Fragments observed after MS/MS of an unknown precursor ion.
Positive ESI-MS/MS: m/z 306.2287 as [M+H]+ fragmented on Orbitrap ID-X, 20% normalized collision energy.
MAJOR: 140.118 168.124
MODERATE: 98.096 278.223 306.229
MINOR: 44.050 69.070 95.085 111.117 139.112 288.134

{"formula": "C16H27N5O", "smiles": "CC1CCCCC1CC(=O)N1CCCC(Cc2nn[nH]n2)C1"}
